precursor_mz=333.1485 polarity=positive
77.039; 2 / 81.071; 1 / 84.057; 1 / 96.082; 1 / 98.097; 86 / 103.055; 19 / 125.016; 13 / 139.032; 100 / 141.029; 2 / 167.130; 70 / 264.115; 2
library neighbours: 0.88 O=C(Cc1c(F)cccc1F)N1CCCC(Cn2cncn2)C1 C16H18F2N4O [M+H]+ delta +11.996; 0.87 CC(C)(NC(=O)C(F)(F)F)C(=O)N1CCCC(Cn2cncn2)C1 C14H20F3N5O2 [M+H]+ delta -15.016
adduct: [M+H]+
formula: C17H21ClN4O
fragments: 167.130 C8H15N4+; 139.032 C8H8Cl+; 125.016 C7H6Cl+; 103.055 C8H7+; 98.097 C6H12N+
rdbe: 9
smiles: n1cnn(CC2CCCN(C(=O)CCc3ccccc3Cl)C2)c1
instrument: Bruker timsTOF Pro 2
collision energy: 40 eV
ccs: 170.7
